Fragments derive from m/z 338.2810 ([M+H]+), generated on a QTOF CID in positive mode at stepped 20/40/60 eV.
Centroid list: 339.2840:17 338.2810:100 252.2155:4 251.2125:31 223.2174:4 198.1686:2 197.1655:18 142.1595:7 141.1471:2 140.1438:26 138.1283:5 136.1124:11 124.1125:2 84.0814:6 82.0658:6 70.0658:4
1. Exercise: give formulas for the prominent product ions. 251.2125 C15H27N2O+, 197.1655 C11H21N2O+, 142.1595 C9H20N+, 140.1438 C9H18N+, 138.1283 C9H16N+, 136.1124 C9H14N+, 84.0814 C5H10N+, 82.0658 C5H8N+
2. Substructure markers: 84.0814 = tetrahydropyridinium (piperidine type)
3. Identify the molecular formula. C19H35N3O2
4. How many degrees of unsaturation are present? 4
5. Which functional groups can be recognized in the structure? lactam, tertiary amine, piperidine, morpholine
6. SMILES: C1CC(N2CCOCC2)CCN1C1CCCN(CC(C)(C)C)C1=O
